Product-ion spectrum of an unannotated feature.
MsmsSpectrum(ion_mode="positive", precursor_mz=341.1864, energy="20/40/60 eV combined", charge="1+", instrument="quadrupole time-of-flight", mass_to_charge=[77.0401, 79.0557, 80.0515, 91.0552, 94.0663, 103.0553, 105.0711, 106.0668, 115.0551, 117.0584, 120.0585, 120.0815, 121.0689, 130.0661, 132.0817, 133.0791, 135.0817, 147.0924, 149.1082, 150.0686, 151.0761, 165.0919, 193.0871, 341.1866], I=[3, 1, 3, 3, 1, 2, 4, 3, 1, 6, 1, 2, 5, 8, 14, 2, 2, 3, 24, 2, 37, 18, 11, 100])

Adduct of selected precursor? [M+H]+
Elemental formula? C20H24N2O3
SMILES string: COc1cc(CCC(=O)N2CCCC2c2cccnc2)cc(OC)c1
